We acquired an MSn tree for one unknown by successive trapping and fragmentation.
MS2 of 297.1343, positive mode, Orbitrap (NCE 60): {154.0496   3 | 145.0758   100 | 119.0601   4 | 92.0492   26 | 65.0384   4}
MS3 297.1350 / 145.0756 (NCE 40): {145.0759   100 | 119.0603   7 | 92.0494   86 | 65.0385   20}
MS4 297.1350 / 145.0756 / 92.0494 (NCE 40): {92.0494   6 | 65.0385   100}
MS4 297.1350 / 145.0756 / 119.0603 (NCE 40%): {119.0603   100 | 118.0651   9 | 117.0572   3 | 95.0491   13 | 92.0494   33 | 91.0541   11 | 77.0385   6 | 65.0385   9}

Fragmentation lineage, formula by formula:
C16H17N4O2+, minus C7H8N2O2 gives C9H9N2+, minus C3H3N gives C6H6N+
C16H17N4O2+, minus C7H8N2O2 gives C9H9N2+, minus C2H2 gives C7H7N2+
{"adduct": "[M+H]+", "formula": "C16H16N4O2", "smiles": "CC(NC(=O)c1cc(C2CC2)on1)c1nc2ccccc2[nH]1"}
